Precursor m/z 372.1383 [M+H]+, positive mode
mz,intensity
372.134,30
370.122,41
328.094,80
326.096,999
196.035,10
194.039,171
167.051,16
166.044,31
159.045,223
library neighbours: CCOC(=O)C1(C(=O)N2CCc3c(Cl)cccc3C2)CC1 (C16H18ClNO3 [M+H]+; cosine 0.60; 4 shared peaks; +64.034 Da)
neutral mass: 371.1304
candidate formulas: C10H21F4N3O7 (-1.5 ppm), C19H21N3O3S (+1.8 ppm), C12H15F6N7 (+4.6 ppm); 96 CHNOPSFCl formulas within 10 ppm
formula: C19H21N3O3S
rdbe: 11
smiles: CCOCc1c(C(=O)N2CCN(c3nccs3)CC2)oc2ccccc12
instrument: Bruker timsTOF Pro 2
collision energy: 20 eV
ccs: 186.1
